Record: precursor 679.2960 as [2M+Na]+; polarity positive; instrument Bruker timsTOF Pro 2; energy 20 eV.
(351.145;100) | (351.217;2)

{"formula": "C17H20N4O3"}
